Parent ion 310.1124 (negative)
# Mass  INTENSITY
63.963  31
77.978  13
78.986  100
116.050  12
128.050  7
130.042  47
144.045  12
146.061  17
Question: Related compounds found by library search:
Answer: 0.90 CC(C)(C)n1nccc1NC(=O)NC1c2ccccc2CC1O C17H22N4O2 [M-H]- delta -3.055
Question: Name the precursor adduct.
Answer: [M-H]-
Question: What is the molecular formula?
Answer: C15H21NO4S
Question: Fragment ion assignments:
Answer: 146.061 C9H8NO-; 144.045 C9H6NO-; 130.042 C9H6O-; 128.050 C9H6N-; 116.050 C8H6N-; 78.986 CH3O2S-; 77.978 CH2O2S-; 63.963 O2S-
Question: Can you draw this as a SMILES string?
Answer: CC(C)(C)S(=O)(=O)CC(=O)NC1c2ccccc2CC1O
Question: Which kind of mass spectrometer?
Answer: Bruker timsTOF Pro 2
Question: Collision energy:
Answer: 60 eV
